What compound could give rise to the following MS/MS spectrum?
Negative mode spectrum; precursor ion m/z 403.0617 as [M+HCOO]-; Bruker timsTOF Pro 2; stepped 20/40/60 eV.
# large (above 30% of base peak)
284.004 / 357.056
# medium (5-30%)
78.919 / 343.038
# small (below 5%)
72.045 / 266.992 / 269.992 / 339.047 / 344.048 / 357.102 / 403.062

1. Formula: C13H19BrN4O3
2. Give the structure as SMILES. CNC(=O)CC1(O)CCCN(c2ncc(Br)c(OC)n2)C1
